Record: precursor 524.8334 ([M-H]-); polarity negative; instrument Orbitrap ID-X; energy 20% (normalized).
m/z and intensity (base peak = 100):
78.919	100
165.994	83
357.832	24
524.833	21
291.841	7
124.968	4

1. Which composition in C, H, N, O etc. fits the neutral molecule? C13H6Br2F6N2O2S
2. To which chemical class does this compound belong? Thiazoles
3. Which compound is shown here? Thifluzamide
4. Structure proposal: C(=O)(Nc1c(Br)cc(OC(F)(F)F)cc1Br)c1sc(C)nc1C(F)(F)F
